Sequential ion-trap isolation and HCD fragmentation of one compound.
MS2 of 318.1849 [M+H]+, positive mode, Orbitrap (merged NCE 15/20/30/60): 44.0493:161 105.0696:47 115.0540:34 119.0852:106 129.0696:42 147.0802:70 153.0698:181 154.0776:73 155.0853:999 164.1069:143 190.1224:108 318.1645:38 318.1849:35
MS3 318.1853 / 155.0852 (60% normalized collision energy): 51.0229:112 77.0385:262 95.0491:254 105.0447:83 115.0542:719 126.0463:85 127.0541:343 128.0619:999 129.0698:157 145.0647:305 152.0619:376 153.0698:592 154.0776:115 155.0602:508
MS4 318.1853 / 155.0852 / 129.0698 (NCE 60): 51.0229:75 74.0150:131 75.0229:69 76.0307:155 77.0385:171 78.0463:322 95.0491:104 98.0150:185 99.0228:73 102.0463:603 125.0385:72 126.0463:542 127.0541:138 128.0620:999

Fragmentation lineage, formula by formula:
C22H24NO+, minus C10H13NO gives C12H11+, minus C2H2 gives C10H9+
{"formula": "C22H23NO", "smiles": "Cc1cccc(CCC(=O)NC(C)c2cccc3ccccc23)c1"}
